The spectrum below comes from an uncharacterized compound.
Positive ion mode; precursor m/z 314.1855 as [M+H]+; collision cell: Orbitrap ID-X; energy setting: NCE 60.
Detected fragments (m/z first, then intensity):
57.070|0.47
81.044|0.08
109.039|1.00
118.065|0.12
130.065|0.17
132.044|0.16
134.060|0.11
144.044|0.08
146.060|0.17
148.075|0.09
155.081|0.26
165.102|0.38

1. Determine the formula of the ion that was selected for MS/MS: C18H24N3O2+
2. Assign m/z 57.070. C4H9+
3. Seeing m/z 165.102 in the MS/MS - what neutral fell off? C9H11NO
4. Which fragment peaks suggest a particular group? 57.070 = butyl cation
5. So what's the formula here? C18H23N3O2
6. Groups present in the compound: amide; alcohol; benzene ring; pyrazole
7. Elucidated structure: Cn1nc(C(C)(C)C)cc1C(=O)N1CC(CO)c2ccccc21
